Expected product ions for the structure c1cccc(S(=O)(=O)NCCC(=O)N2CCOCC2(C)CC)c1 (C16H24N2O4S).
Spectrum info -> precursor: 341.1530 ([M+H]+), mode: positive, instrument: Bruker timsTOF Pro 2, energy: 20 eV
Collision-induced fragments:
strong (>30%): 255.081
medium (5-30%): 273.091 98.061
weak (<5%): 170.028 86.061
Ion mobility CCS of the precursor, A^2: 177.9
